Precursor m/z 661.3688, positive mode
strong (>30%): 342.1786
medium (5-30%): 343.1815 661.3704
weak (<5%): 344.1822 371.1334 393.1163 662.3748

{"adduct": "[2M+Na]+", "neutral_mass": "319.1896", "formula": "C17H25N3O3", "precursor_ion": "C34H50N6NaO6+", "fragments": "342.1786 C17H25N3NaO3+", "instrument": "Bruker timsTOF Pro 2", "collision_energy": "20 eV", "ccs": "246.9"}
